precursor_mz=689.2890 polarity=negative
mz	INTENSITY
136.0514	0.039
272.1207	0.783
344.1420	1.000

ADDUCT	[2M-H]-
FORMULA	C18H20FN3O3
FRAGMENTS	344.1420 C18H19FN3O3-; 272.1207 C15H15FN3O-; 136.0514 C6H6N3O-
GROUPS	carboxylic acid; amide; benzene ring; pyrazole; aryl fluoride
NAME	3-[4-(5-fluoro-2,3-dihydro-1H-indene-1-amido)-3,5-dimethyl-1H-pyrazol-1-yl]propanoic acid
SMILES	c1c(F)ccc2c1CCC2C(=O)Nc1c(C)nn(CCC(=O)O)c1C
INSTRUMENT	Bruker timsTOF Pro 2
COLLISION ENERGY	20/40/60 eV combined
CCS	258.4
